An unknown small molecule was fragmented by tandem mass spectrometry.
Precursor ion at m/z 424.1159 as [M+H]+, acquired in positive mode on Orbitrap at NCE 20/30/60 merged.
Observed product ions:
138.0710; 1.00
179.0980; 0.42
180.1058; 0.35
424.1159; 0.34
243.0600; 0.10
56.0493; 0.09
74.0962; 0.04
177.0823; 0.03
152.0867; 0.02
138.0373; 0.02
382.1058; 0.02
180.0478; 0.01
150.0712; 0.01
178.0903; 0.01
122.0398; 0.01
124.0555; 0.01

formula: C19H22FN3O3S2
name: 1-(2-{[4-(2-FLUOROPHENYL)PIPERAZIN-1-YL]SULFONYL}-4H,5H,6H,7H-THIENO[3,2-C]PYRIDIN-5-YL)ETHAN-1-ONE
smiles: c1ccc(F)c(N2CCN(S(=O)(=O)c3cc4c(s3)CCN(C(C)=O)C4)CC2)c1
